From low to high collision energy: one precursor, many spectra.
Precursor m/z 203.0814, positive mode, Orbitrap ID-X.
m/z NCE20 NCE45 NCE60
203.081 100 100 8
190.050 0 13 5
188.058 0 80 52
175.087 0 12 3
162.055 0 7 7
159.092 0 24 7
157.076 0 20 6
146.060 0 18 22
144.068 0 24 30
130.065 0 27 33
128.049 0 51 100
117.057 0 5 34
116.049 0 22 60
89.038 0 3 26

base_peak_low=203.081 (C11H11N2O2+); base_peak_high=128.049 (C9H6N+)
{"adduct": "[M+H]+", "formula": "C11H10N2O2", "smiles": "CNc1cc(C(=O)O)c2ccccc2n1"}
